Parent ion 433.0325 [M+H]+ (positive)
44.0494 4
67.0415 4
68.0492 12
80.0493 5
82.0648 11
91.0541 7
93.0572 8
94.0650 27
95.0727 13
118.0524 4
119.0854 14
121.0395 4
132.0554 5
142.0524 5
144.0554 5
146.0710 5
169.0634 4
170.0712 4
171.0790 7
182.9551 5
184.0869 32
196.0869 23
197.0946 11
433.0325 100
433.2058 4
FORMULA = C18H17BrN4O2S
SMILES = C(#N)c1ccc(N2CC3CN(S(=O)(=O)c4ccccc4Br)CC3C2)nc1
INSTRUMENT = Orbitrap ID-X, MSn scans merged into one pseudo-MS2
COLLISION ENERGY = merged NCE 20/40/45/60
